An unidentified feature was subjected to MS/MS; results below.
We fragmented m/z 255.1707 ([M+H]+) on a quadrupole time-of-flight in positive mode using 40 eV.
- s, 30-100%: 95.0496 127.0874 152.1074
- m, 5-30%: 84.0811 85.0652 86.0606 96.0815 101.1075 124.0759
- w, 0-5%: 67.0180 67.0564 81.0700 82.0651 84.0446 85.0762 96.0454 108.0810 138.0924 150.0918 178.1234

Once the [M+H]+ adduct is accounted for, M = 255.1707 - 1.0073 = 254.1634 Da.
10 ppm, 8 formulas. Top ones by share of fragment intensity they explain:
C13H22N2O3 +1.5 ppm, 96%
C11H24F2N2S +2.4 ppm, 8%
C7H23N6O2P +5.6 ppm, 32%
C11H19FN6 -8.3 ppm, 10%
Formula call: C13H22N2O3 | +1.5 ppm | RDBE 4
Main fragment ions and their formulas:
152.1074 C9H14NO+, loss of C4H9NO2
127.0874 C6H11N2O+, loss of C7H12O2
124.0759 C7H10NO+, loss of C6H13NO2
95.0496 C6H7O+, loss of C7H16N2O2
84.0811 C5H10N+, loss of C8H13NO3
Observed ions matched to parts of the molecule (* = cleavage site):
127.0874 *N1CCCNC(=O)C1C
95.0496 *C(=O)CC1(*)CCC1
Identified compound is 4-[2-(1-methoxycyclobutyl)acetyl]-3-methyl-1,4-diazepan-2-one; C13H22N2O3; COC1(CC(=O)N2CCCNC(=O)C2C)CCC1
Can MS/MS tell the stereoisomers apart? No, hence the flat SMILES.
